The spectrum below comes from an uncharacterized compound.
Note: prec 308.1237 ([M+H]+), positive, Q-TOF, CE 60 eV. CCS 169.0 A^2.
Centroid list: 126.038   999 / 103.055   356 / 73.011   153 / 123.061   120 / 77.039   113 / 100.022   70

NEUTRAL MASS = 307.1155
DIAGNOSTIC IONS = 77.039 = phenyl
FORMULA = C15H18FN3OS
GROUPS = urea, benzene ring, thiazole, aryl fluoride
SMILES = Cc1csc(C(C)NC(=O)NC(C)c2ccc(F)cc2)n1
NAME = 1-[1-(4-fluorophenyl)ethyl]-3-[1-(4-methyl-1,3-thiazol-2-yl)ethyl]urea
